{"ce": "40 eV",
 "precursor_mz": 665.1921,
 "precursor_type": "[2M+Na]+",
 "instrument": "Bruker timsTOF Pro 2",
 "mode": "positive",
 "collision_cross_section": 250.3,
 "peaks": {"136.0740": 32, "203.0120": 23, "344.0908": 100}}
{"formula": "C16H16FNO5", "smiles": "N(CC(=O)O)(C(=O)c1cc2cc(F)ccc2o1)C1CCOCC1"}
